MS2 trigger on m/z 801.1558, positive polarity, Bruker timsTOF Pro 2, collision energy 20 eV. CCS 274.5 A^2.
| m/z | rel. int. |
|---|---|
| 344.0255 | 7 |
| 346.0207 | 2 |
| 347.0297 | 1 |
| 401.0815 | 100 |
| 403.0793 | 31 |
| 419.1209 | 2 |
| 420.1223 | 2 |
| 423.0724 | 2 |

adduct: [2M+H]+
neutral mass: 400.0738
formula: C19H14ClFN4O3
